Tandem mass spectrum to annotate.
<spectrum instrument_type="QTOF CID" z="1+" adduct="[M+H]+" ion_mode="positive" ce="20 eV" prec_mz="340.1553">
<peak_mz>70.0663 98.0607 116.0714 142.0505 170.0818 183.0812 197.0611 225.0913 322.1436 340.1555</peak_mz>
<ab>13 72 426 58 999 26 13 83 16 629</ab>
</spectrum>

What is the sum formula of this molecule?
C20H21NO4
Can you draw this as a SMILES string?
O=C(O)C1CCN(C(=O)CCOc2ccccc2-c2ccccc2)C1
